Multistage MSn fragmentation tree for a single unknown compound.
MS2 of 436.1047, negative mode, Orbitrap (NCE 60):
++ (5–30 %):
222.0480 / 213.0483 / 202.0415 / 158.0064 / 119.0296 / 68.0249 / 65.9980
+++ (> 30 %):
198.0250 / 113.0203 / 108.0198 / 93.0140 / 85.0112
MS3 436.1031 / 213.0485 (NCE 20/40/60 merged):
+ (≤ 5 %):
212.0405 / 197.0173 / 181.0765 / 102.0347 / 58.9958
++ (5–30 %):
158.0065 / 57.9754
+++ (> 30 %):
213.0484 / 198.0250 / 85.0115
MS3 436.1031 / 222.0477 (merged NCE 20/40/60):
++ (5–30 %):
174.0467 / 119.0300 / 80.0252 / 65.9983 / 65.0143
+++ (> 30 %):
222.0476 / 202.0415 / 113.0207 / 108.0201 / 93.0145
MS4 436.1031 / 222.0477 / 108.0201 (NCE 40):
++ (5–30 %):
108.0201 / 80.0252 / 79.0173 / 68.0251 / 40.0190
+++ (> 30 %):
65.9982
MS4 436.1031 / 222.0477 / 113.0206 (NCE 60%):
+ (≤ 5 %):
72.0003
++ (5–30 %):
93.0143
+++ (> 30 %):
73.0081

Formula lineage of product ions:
C22H16F2N5OS-, minus C10H7F2N3O gives C12H9N2S-
- Name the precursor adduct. [M-H]-
- Empirical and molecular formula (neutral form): C22H17F2N5OS
- Give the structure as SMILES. CC(c1nc(-c2ccc(C#N)cc2)cs1)C(O)(Cn1cncn1)c1cc(F)ccc1F
- Molecule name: Isavuconazole
